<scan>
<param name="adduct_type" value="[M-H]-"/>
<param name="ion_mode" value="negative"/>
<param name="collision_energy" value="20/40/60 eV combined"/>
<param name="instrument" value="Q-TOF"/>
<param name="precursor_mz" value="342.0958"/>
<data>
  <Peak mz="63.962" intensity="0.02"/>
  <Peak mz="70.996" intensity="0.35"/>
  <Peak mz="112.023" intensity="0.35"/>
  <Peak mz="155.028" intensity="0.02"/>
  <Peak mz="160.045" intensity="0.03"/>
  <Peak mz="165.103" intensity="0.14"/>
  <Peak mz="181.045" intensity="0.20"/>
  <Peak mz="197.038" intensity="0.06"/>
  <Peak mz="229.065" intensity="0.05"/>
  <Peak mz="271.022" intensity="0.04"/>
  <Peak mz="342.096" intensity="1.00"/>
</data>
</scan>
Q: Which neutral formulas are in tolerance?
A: C14H21N3O3S2 (+1.9 ppm), C10H17F3N5O3P (+2.8 ppm), C22H14FNO2 (+6.5 ppm); 73 CHNOPSFCl formulas within 10 ppm
Q: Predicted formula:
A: C14H21N3O3S2
Q: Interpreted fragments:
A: 271.022 C10H11N2O3S2-; 229.065 C9H13N2O3S-; 197.038 C8H9N2O2S-; 181.045 C8H9N2OS-; 165.103 C9H13N2O-; 160.045 C6H10NO2S-; 112.023 C5H6NS-; 70.996 C3H3S-
Q: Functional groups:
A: amide, sulfone, tertiary amine, pyrrolidine, thiazole
Q: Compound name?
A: N-[1,1-dioxo-4-(pyrrolidin-1-yl)-1lambda6-thiolan-3-yl]-2,4-dimethyl-1,3-thiazole-5-carboxamide
Q: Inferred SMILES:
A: Cc1nc(C)c(C(=O)NC2CS(=O)(=O)CC2N2CCCC2)s1
